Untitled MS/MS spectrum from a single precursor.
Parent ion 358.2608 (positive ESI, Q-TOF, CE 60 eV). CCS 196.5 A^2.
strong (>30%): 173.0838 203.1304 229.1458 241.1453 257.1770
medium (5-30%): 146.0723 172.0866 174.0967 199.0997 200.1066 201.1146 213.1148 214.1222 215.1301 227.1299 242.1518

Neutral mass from [M+H]+: 358.2608 - 1.0073 = 357.2535 Da.
Neutral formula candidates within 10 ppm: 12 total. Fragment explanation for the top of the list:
C17H32FN5O2 -1.3 ppm, 60%
C20H31N5O +1.9 ppm, 98%
C18H36N3O2P -2.8 ppm, 81%
C19H36ClN3O -3.3 ppm, 81%
Of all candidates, C20H31N5O explains the product ions best (+1.9 ppm, RDBE 8).
Assigned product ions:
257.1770 C15H21N4+, loss of C5H11NO
241.1453 C14H17N4+, loss of C6H15NO
229.1458 C13H17N4+, loss of C7H15NO
227.1299 C13H15N4+, loss of C7H17NO
213.1148 C12H13N4+, loss of C8H19NO
203.1304 C11H15N4+, loss of C9H17NO
201.1146 C11H13N4+, loss of C9H19NO
173.0838 C9H9N4+, loss of C11H23NO
172.0866 C10H10N3+, loss of C10H22N2O
Which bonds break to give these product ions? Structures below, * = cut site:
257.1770 *C1CCCN(c2nccn3nc(C(C)(C)C)cc23)C1
172.0866 *c1nccn2nc(C(C)(C)C)cc12
Spectrum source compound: CC(C)(C)c1cc2c(N3CCCC(NC4CCOCC4)C3)nccn2n1, C20H31N5O.
Isomers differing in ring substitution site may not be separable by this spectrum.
